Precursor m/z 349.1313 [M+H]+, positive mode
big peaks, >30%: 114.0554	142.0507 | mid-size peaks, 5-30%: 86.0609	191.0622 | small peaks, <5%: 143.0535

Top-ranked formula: C16H17FN4O4. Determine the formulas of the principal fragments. 191.0622 C10H8FN2O+; 114.0554 C5H8NO2+; 86.0609 C4H8NO+. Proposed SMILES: Cc1nc(C(NC(=O)CN2CCOCC2=O)c2ccccc2F)no1. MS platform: Bruker timsTOF Pro 2. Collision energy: 20 eV. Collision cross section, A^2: 175.2.
